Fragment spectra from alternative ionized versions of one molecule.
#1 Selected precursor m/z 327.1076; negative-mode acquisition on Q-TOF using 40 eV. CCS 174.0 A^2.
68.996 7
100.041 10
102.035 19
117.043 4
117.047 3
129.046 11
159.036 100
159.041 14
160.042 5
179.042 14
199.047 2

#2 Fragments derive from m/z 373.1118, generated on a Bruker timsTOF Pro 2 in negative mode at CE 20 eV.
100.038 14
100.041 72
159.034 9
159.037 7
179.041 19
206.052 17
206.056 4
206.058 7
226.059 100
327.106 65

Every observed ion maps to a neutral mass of 328.1149 from 327.1076 as [M-H]-, 328.1136 from 373.1118 as [M+HCOO]-.
formula: C14H15F3N4O2
fragments: from the [M-H]- precursor, 100.041 C4H6NO2-; 68.996 CF3-
smiles: CC(CO)NC(=O)Nc1cnn(-c2ccccc2)c1C(F)(F)F
